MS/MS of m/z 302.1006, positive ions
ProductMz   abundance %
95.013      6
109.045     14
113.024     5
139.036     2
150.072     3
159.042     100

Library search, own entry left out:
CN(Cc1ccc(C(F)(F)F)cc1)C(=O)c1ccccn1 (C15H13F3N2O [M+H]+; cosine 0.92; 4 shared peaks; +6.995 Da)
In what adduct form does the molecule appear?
[M+H]+
Q: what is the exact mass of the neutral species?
301.0926
Possible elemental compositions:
C14H14F3NO3 (+2.5 ppm), C8H17ClFN5O4 (-6.6 ppm), C17H19NS2 (-8.5 ppm); 44 CHNOPSFCl formulas within 10 ppm
Write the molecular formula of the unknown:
C14H14F3NO3
Neutral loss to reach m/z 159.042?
C6H9NO3
How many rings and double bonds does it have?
7
Best-matching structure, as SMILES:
CN(Cc1ccccc1C(F)(F)F)C(=O)C1(C(=O)O)CC1
Compound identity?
1-[methyl({[2-(trifluoromethyl)phenyl]methyl})carbamoyl]cyclopropane-1-carboxylic acid
MS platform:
Bruker timsTOF Pro 2
Energy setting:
40 eV
CCS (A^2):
158.9
